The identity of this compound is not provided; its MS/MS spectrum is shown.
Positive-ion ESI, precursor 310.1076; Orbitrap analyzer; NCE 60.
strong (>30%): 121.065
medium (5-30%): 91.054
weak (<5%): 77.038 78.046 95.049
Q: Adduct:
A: [M+H]+
Q: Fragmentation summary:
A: 121.065 C8H9O+; 95.049 C6H7O+; 91.054 C7H7+
Q: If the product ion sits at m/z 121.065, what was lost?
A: C10H7NO3
Q: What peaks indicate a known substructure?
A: 121.065 = methoxybenzyl; 91.054 = benzyl/tropylium
Q: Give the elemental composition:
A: C18H15NO4
Q: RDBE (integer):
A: 12
Q: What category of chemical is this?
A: 1-benzylquinolines
Q: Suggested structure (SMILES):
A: COc1ccc(Cn2cc(C(=O)O)c(=O)c3ccccc32)cc1
Q: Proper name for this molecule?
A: BQCA
